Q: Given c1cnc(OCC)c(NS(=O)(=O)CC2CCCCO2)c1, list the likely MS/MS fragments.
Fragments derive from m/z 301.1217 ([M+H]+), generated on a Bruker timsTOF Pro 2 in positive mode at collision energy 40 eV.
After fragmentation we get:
Big peaks (> 30 %): m/z 110.048 [C5H6N2O+]
Mid-size peaks (5–30 %): m/z 79.055 [C6H7+]	81.071 [C6H9+]	82.053 [C4H6N2+]	123.056 [C6H7N2O+]
Small peaks (≤ 5 %): m/z 81.046 [C4H5N2+]	93.045 [C5H5N2+]	95.061 [C5H7N2+]	125.072 [C6H9N2O+]
CCS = 167.9
